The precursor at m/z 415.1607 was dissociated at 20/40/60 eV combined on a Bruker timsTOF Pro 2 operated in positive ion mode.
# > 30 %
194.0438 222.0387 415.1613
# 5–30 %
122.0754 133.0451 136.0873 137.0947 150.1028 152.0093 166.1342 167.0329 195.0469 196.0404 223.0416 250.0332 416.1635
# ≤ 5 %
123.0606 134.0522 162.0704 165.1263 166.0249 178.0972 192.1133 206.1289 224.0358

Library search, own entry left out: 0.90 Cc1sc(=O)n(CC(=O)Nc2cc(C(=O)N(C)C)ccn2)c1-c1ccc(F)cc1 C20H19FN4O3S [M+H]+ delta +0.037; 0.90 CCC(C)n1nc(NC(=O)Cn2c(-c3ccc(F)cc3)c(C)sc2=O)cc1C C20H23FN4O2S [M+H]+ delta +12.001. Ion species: [M+H]+. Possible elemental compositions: C21H23FN4O2S (+2.0 ppm), C21H20F2N4O3 (+7.4 ppm), C11H25ClFN10O2P (-9.1 ppm); 166 CHNOPSFCl formulas within 10 ppm. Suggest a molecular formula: C21H23FN4O2S. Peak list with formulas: 250.0332 C12H9FNO2S+; 222.0387 C11H9FNOS+; 194.0438 C10H9FNS+; 166.1342 C9H16N3+; 136.0873 C7H10N3+. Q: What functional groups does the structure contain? amide, benzene ring, pyridine, thiazole, aryl fluoride. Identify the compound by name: N-[6-(diethylamino)pyridin-3-yl]-2-[4-(4-fluorophenyl)-5-methyl-2-oxo-2,3-dihydro-1,3-thiazol-3-yl]acetamide. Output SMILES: CCN(CC)c1ccc(NC(=O)Cn2c(-c3ccc(F)cc3)c(C)sc2=O)cn1.
